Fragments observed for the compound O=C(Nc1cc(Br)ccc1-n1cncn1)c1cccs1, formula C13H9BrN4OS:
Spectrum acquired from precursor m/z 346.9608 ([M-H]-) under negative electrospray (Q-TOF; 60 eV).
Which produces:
68.025 <0.06>[C2H2N3-] 78.919 <1.00>[Br-] 82.996 <0.70>[C4H3S-] 156.020 <0.72> 183.043 <0.02> 235.948 <0.58>
CCS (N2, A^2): 165.8
